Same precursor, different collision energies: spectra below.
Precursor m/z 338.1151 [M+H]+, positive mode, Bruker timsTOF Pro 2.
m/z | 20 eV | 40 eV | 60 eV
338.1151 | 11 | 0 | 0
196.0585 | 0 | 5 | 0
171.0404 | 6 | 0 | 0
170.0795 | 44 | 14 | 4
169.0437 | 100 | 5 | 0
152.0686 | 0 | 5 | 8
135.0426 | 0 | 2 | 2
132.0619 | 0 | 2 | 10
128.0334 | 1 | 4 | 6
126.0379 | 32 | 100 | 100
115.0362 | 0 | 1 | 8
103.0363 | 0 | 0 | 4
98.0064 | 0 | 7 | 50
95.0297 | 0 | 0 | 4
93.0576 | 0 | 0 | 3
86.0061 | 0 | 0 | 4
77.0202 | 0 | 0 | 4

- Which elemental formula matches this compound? C13H18F3N3O2S
- Report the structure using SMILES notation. CCC(NC(=O)N1CCC(O)(C(F)(F)F)CC1)c1nccs1
